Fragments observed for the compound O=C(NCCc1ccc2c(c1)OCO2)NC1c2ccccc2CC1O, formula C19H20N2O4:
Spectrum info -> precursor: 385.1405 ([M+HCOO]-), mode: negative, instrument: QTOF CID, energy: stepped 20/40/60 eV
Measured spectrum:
pic 130.066 intensité 100 <C9H8N-> | pic 135.044 intensité 3 <C8H7O2-> | pic 148.074 intensité 3 | pic 163.086 intensité 3 <C9H11N2O-> | pic 321.124 intensité 51 <C19H17N2O3-> | pic 339.134 intensité 21 <C19H19N2O4->
